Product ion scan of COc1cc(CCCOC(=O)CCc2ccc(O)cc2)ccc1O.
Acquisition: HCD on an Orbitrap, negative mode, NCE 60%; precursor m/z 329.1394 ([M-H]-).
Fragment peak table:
strong (>30%): 166.063 [C9H10O3-] 148.053 [C9H8O2-] 59.014 [C2H3O2-]
medium (5-30%): 208.073 [C11H12O4-] 179.071 [C10H11O3-] 165.055 [C9H9O3-] 149.061 [C9H9O2-] 135.045 [C8H7O2-] 121.029 [C7H5O2-] 41.003 [C2HO-]
weak (<5%): 147.045 [C9H7O2-] 93.035 [C6H5O-]
